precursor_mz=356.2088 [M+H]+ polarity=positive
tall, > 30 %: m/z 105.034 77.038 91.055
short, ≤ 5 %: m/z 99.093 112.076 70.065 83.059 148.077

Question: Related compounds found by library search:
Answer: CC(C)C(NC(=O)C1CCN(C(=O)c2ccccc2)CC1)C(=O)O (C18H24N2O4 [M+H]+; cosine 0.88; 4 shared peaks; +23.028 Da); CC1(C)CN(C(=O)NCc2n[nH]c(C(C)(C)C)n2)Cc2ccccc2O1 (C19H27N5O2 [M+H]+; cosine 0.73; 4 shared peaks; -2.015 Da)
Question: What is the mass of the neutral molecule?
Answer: 355.2008
Question: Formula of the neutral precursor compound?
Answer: C19H25N5O2
Question: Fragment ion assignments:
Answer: 105.034 C7H5O+, 99.093 C5H11N2+, 77.038 C6H5+
Question: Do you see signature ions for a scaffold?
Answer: 105.034 = benzoyl; 77.038 = phenyl
Question: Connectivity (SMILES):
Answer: Cc1nn(C)c(C)c1NC(=O)CN1CCN(C(=O)c2ccccc2)CC1
Question: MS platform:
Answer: Bruker timsTOF Pro 2
Question: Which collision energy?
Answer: 60 eV
Question: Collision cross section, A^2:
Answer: 194.4
